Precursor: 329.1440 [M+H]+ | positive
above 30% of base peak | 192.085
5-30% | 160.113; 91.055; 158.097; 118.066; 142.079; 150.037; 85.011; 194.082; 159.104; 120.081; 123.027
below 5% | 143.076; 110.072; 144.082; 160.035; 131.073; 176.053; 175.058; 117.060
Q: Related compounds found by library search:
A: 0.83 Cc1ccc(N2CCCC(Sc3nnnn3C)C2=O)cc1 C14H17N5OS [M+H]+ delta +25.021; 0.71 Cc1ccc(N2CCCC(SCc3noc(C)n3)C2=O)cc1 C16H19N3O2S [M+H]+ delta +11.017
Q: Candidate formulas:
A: C17H20N4OS (+2.9 ppm), C13H25FO6S (+3.5 ppm), C9H16F4N8O (-4.9 ppm); 48 CHNOPSFCl formulas within 10 ppm
Q: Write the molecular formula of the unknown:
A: C17H20N4OS
Q: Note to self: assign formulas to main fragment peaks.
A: 192.085 C11H14NS+, 160.113 C11H14N+, 158.097 C11H12N+, 118.066 C8H8N+, 91.055 C7H7+
Q: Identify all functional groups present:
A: lactam; thioether; benzene ring
Q: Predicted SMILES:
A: Cc1ccc(N2CCCC(Sc3nncn3C3CC3)C2=O)cc1
Q: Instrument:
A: Bruker timsTOF Pro 2
Q: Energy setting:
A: 60 eV
Q: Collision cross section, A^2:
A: 180.1
